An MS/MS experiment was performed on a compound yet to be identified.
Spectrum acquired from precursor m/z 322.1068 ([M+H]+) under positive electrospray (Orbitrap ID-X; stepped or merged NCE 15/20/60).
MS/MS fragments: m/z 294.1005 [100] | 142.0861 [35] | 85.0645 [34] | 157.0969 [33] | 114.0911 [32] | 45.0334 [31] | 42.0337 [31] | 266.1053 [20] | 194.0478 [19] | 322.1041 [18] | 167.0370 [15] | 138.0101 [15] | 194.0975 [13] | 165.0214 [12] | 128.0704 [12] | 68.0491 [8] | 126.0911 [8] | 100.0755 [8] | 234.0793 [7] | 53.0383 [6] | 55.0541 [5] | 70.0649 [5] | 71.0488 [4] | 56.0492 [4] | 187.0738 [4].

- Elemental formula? C14H16ClN5O2
- Structural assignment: COC1(C)CN(C(=O)Cn2nnc(-c3ccc(Cl)cc3)n2)C1
